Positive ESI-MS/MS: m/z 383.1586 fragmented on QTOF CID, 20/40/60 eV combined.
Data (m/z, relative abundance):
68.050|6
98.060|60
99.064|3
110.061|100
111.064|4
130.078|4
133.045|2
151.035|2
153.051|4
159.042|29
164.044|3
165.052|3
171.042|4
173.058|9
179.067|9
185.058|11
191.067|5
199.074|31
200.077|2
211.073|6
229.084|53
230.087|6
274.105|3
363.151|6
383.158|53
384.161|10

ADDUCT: [M+H]+
PRECURSOR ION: C19H22F3N2O3+
FORMULA: C19H21F3N2O3
GROUPS: amide; benzene ring; trifluoromethyl
SMILES: Cc1noc(C)c1CNC(=O)C1(c2cccc(C(F)(F)F)c2)CCOCC1
